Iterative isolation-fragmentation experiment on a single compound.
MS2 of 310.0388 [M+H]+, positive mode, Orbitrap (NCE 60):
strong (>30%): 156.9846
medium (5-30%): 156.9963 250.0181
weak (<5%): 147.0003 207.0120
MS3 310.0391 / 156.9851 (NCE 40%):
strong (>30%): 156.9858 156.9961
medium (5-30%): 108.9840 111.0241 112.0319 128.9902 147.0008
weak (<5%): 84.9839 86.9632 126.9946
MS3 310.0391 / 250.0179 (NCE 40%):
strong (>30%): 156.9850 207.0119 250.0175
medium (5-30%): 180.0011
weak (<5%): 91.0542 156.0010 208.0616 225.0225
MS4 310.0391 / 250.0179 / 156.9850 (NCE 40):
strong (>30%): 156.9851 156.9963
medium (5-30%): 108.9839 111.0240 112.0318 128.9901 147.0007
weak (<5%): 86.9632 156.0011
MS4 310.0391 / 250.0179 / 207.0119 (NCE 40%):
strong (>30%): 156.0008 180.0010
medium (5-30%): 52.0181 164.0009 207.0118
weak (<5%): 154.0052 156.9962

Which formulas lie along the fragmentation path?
C13H10ClFN3O3+, minus C6H7N3O2 gives C7H3ClFO+
C13H10ClFN3O3+, minus C2H4O2 gives C11H6ClFN3O+, minus C4H3N3 gives C7H3ClFO+
C13H10ClFN3O3+, minus C2H4O2 gives C11H6ClFN3O+, minus CHNO gives C10H5ClFN2+
- Which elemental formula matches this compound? C13H9ClFN3O3
- What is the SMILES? COC(=O)c1nccnc1NC(=O)c1cc(Cl)ccc1F
- What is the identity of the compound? methyl 3-(5-chloro-2-fluorobenzamido)pyrazine-2-carboxylate
